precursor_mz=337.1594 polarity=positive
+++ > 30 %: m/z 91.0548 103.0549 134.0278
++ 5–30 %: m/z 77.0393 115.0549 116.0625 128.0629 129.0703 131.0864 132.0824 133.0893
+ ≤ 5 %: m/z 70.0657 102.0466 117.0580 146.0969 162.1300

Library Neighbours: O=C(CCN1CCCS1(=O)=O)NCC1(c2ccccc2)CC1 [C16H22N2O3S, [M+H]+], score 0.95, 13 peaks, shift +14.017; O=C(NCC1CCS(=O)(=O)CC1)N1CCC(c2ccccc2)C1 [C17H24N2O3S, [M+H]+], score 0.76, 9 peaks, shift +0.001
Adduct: [M+H]+
Formula: C17H24N2O3S
Fragments: 134.0278 C4H8NO2S+, 131.0864 C10H11+, 116.0625 C9H8+, 103.0549 C8H7+, 91.0548 C7H7+
Smiles: CN(CC1(c2ccccc2)CC1)C(=O)CCN1CCCS1(=O)=O
Instrument: Bruker timsTOF Pro 2
Collision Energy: 60 eV
Ccs: 174.4
